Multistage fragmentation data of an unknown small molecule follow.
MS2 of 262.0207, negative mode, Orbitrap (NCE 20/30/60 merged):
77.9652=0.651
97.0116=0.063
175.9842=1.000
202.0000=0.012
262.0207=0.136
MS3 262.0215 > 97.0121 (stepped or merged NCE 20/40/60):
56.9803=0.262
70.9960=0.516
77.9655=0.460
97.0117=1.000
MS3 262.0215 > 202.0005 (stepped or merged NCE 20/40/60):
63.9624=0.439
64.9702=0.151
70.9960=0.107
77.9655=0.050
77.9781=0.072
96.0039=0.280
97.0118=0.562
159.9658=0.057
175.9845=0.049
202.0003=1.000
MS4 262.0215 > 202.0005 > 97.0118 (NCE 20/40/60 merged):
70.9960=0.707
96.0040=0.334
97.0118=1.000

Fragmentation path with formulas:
C9H12NO4S2- -(C4H7NO4S)-> C5H5S-
C9H12NO4S2- -(C2H4O2)-> C7H8NO2S2- -(C2H3NO2S)-> C5H5S-
Note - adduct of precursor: [M-H]-. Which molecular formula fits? C9H13NO4S2. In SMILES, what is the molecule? Cc1ccsc1S(=O)(=O)NC(C)CC(=O)O.
